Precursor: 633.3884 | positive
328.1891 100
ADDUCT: [2M+Na]+
FORMULA: C18H27NO3
FRAGMENTS: 328.1891 C18H27NNaO3+
RDBE: 6
INSTRUMENT: Bruker timsTOF Pro 2
COLLISION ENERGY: 40 eV
CCS: 246.8
